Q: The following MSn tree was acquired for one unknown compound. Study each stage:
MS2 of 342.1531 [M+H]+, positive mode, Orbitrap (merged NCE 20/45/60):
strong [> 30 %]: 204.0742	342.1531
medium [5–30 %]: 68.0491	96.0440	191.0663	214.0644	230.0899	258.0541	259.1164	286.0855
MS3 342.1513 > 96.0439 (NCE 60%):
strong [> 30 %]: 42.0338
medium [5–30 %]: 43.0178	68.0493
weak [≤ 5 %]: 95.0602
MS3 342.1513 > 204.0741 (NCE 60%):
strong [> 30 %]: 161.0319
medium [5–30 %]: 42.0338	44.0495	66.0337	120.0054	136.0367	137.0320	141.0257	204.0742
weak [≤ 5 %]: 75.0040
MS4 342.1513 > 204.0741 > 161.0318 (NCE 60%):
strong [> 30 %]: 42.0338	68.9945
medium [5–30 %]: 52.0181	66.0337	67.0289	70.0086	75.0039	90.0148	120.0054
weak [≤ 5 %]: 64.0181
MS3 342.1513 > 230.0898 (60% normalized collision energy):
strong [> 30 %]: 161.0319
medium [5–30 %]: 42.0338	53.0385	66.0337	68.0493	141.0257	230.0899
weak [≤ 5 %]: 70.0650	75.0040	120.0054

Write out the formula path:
C15H19F3N5O+ -(C10H13F3N4)-> C5H6NO+
C15H19F3N5O+ -(C7H10N2O)-> C8H9F3N3+ -(C2H5N)-> C6H4F3N2+
C15H19F3N5O+ -(C5H8N2O)-> C10H11F3N3+
Formula	C15H18F3N5O
Smiles	Cc1cc(CN2CCN(c3cc(C(F)(F)F)nc(C)n3)CC2)on1
